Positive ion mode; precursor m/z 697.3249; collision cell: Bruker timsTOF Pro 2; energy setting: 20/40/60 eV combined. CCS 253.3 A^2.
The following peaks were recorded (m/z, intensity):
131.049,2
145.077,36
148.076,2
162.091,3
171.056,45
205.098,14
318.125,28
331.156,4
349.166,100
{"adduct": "[2M+H]+", "formula": "C20H20N4O2", "precursor_ion": "C40H41N8O4+", "smiles": "CNC(=O)c1cccc(CCNC(=O)c2c[nH]nc2-c2ccccc2)c1", "name": "N-{2-[3-(methylcarbamoyl)phenyl]ethyl}-3-phenyl-1H-pyrazole-4-carboxamide"}
